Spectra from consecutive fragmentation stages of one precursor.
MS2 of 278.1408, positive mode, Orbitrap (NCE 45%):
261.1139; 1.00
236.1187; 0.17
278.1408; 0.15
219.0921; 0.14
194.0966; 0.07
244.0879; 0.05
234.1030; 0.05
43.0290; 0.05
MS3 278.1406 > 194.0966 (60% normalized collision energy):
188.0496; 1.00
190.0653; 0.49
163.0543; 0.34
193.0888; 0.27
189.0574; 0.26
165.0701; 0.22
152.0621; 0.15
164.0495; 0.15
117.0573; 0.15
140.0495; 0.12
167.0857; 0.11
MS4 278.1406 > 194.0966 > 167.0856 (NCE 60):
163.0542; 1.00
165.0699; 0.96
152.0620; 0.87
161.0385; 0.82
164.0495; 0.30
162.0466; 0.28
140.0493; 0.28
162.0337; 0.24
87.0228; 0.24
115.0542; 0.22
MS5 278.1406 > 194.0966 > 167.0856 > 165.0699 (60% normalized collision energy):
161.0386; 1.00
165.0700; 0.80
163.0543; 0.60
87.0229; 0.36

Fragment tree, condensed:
C16H16N5+ -(C2H4N4)-> C14H12N+ -(CHN)-> C13H11+ -(H2)-> C13H9+
1. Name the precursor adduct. [M+H]+
2. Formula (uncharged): C16H15N5
3. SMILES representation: N=C(N)c1ccc(-c2cc3ccc(C(=N)N)cc3[nH]2)cc1
4. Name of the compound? dapi
